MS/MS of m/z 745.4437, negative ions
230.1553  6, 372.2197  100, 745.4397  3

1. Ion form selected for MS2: [2M-H]-
2. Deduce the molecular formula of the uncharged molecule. C22H31NO4
3. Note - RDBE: 8
4. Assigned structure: CC1(C)CCC(C)(C)c2cc(C(=O)NCC3(C(=O)O)CCOCC3)ccc21
5. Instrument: Bruker timsTOF Pro 2
6. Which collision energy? stepped 20/40/60 eV
7. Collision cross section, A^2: 274.6
